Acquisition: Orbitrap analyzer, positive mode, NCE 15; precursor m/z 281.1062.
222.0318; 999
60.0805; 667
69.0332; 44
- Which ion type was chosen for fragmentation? [M+H]+
- Monoisotopic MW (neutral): 280.0979
- Give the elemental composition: C14H17ClN2O2
- Annotate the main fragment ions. 222.0318 C11H9ClNO2+, 69.0332 C4H5O+, 60.0805 C3H10N+
- What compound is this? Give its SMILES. CC(C)NC(=O)c1ccc(Cl)cc1NC(=O)C1CC1
